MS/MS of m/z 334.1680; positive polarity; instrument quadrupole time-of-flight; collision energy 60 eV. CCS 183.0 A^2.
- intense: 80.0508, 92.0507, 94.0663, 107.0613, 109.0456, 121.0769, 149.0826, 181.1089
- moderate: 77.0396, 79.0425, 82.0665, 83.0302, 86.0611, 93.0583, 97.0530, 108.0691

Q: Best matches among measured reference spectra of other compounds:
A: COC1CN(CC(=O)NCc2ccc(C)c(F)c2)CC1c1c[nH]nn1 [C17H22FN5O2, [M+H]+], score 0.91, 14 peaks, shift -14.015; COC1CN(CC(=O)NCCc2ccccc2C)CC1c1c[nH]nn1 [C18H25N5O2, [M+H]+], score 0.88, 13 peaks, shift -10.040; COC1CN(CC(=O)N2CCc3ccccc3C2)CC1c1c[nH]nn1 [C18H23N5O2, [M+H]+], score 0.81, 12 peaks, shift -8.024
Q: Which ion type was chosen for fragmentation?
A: [M+H]+
Q: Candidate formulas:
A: C17H24N3O2P (+0.3 ppm), C16H20FN5O2 (+1.9 ppm), C12H25F2NO7 (+2.4 ppm), C10H25ClFN5O4 (+8.4 ppm), C14H19F4N5 (+9.2 ppm); 37 CHNOPSFCl formulas within 10 ppm
Q: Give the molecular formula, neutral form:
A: C16H20FN5O2
Q: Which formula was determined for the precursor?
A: C16H21FN5O2+
Q: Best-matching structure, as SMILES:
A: COC1CN(CC(=O)NCc2ccccc2F)CC1c1c[nH]nn1
